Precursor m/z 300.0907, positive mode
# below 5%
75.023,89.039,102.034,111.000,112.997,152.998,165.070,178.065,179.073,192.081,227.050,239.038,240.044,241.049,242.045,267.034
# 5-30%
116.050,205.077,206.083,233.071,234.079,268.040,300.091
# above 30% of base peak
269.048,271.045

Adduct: [M+H]+
Neutral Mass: 299.0825
Formula: C16H14ClN3O
Fragments: 269.048 C15H10ClN2O+, 268.040 C15H9ClN2O+, 233.071 C15H9N2O+, 227.050 C14H10ClN+, 206.083 C14H10N2+, 205.077 C14H9N2+, 116.050 C8H6N+, 111.000 C6H4Cl+
Neutral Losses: CH5N (methylamine) to 269.048
Smiles: CNC(=O)c1cc(Cl)ccc1NCc1ccccc1C#N
Name: 5-chloro-2-{[(2-cyanophenyl)methyl]amino}-N-methylbenzamide
Instrument: Bruker timsTOF Pro 2
Collision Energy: stepped 20/40/60 eV
Ccs: 166.9
